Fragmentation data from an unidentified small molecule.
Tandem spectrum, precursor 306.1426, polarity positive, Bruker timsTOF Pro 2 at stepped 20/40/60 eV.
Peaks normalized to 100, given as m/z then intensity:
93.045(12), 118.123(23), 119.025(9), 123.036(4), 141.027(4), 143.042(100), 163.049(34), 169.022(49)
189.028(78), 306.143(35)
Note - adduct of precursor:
[M+H]+
Anyone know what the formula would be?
C13H18F3N3O2
functional_groups:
alcohol, urea, pyridine, trifluoromethyl
Candidate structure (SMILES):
CC(C)(C)C(CO)NC(=O)Nc1ccc(C(F)(F)F)nc1
